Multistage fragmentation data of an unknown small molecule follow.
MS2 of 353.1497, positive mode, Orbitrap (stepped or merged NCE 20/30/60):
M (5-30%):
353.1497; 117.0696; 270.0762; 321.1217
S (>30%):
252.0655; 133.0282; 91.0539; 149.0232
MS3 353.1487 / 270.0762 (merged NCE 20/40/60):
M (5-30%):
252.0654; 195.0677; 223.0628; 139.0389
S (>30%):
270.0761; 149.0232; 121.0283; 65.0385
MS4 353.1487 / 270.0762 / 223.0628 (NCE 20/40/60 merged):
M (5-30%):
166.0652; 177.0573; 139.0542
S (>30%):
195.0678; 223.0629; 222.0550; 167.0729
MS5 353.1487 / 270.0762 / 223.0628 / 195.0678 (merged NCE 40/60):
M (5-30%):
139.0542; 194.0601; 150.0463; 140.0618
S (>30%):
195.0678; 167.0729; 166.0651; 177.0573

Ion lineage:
C20H21N2O4+, minus C5H9N gives C15H12NO4+, minus CH3O2 gives C14H9NO2+, minus CO gives C13H9NO+
1. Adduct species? [M+H]+
2. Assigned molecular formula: C20H20N2O4
3. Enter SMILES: O=C(O)c1cccc(C(=O)Nc2cccc(C(=O)N3CCCCC3)c2)c1
